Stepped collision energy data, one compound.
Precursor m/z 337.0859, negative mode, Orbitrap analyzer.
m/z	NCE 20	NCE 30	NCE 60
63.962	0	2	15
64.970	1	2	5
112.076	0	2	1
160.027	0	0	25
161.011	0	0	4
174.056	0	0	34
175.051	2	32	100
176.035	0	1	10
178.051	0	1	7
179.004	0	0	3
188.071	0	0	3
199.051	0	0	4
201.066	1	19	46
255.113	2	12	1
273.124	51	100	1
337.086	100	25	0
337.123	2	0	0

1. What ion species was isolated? [M-H]-
2. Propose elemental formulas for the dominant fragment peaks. 63.962 O2S-
3. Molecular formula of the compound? C15H18N2O5S
4. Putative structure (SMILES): CN1C(=O)c2ccc(S(=O)(=O)NC3CCC(O)CC3)cc2C1=O
